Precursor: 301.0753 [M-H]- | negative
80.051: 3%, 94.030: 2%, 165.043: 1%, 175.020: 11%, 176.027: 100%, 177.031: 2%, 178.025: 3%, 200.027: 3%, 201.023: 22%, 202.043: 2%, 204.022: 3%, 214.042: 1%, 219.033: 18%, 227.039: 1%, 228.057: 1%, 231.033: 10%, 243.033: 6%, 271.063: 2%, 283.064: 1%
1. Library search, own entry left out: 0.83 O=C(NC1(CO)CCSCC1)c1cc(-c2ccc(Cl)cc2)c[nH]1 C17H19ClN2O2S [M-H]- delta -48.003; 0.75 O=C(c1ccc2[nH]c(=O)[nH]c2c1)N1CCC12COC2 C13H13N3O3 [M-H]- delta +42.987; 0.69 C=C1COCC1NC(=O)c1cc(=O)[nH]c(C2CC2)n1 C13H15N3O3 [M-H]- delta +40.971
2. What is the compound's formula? C16H15ClN2O2
3. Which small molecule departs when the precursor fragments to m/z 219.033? C5H6O
4. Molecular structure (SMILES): O=C(c1cc(-c2ccc(Cl)cc2)c[nH]1)N1CCC12COC2
5. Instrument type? Bruker timsTOF Pro 2
6. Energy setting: 40 eV
7. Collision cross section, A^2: 175.1
